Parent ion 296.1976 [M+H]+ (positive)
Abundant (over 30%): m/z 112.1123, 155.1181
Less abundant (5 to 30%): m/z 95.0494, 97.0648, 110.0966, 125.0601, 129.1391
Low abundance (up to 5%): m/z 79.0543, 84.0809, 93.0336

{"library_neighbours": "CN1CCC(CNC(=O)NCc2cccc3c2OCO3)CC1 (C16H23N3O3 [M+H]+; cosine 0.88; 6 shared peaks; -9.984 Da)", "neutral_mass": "295.1896", "formula": "C15H25N3O3", "diagnostic_ions": "84.0809 = tetrahydropyridinium (piperidine type)", "smiles": "COCC(NC(=O)NCC1CCCN(C)C1)c1ccco1", "name": "3-[1-(furan-2-yl)-2-methoxyethyl]-1-[(1-methylpiperidin-3-yl)methyl]urea", "instrument": "Bruker timsTOF Pro 2", "collision_energy": "40 eV", "ccs": "170.3"}
